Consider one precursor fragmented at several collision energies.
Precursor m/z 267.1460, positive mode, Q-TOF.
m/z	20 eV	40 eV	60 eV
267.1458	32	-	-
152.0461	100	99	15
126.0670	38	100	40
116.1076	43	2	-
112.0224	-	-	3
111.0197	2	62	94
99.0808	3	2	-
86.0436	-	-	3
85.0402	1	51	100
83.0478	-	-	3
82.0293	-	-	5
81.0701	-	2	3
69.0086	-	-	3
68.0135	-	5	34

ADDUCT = [M+H]+
FORMULA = C12H18N4O3
SMILES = COc1cc(NC(=O)NCC2(C)CCOC2)ncn1
